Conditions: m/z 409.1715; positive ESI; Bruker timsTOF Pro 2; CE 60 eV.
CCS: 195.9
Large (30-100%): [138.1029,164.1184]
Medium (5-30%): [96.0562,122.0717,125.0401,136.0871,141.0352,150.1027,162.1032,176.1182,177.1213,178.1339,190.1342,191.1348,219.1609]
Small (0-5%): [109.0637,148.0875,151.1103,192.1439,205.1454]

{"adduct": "[M+H]+", "candidate_formulas": "C17H27F6O2P (-2.6 ppm), C19H25FN4O3S (+2.7 ppm), C16H29ClF4N2OS (+4.2 ppm), C17H29ClN2O7 (-5.2 ppm), C10H29ClN8O5S (-6.8 ppm); 147 CHNOPSFCl formulas within 10 ppm", "formula": "C19H25FN4O3S", "fragments": "190.1342 C11H16N3+, 164.1184 C9H14N3+, 138.1029 C7H12N3+", "rdbe": "9", "smiles": "COc1ccc(S(=O)(=O)N2CCCC(c3nnc4n3CCCCC4)C2)cc1F"}
